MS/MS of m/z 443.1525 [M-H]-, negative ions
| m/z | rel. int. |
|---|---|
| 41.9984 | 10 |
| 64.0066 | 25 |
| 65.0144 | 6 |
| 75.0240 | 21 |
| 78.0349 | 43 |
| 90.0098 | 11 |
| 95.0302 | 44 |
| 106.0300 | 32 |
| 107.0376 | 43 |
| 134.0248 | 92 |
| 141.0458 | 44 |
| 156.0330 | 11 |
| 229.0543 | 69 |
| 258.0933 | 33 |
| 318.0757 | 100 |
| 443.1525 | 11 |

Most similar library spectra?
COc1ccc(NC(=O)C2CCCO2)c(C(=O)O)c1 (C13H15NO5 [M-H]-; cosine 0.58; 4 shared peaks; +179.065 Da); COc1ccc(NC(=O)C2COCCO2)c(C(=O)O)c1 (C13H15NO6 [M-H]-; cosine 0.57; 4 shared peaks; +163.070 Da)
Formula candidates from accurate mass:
C25H21FN4O3 (0.0 ppm), C13H30ClN8O3PS (+2.3 ppm), C12H23ClF6N8O (+2.3 ppm), C19H31F3O4S2 (-4.1 ppm), C15H22ClF5N8 (+4.9 ppm); 117 CHNOPSFCl formulas within 5 ppm
So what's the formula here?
C25H21FN4O3
Which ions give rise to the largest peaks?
318.0757 C17H10N4O3-, 134.0248 C7H4NO2-, 95.0302 C6H4F-
What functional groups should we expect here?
amide; benzene ring; pyrazole; aryl fluoride
Structure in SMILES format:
CCOc1ccc(NC(=O)c2cnn(-c3ccccc3)c2NC(=O)c2ccccc2F)cc1
Instrument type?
Orbitrap ID-X, MSn scans merged into one pseudo-MS2
Which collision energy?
stepped or merged NCE 20/40/45/60
